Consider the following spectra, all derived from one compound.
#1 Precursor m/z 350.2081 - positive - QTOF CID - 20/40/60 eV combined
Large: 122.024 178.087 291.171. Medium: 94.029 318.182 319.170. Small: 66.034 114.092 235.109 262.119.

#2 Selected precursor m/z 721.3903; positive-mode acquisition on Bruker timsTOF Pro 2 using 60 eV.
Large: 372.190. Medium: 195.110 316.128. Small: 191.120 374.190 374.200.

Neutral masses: 349.2008 from 350.2081 as [M+H]+, 349.2005 from 721.3903 as [2M+Na]+.
Formula	C18H27N3O4
Fragments	from the [2M+Na]+ precursor, 372.190 C18H27N3NaO4+; 316.128 C16H18N3O4+; 195.110 C8H16N2NaO2+
Smiles	CNC(=O)C1(COC)CCCN1C(=O)c1cccnc1OCC(C)C
